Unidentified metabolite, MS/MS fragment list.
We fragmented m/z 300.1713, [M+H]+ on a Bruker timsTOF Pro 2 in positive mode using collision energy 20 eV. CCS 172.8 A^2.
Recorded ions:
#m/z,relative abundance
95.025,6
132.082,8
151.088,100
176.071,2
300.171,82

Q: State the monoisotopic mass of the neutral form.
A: 299.1634
Q: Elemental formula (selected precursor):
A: C17H22N3O2+
Q: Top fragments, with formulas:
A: 151.088 C8H11N2O+, 132.082 C9H10N+, 95.025 C4H3N2O+
Q: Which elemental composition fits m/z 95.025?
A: C4H3N2O+
Q: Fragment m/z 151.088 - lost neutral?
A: C9H11NO
Q: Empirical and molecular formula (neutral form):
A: C17H21N3O2
Q: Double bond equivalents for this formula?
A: 9
Q: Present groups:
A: amide; alcohol; benzene ring; pyrazole
Q: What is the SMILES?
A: CC(C)Cn1cc(C(=O)N2CC(CO)c3ccccc32)cn1
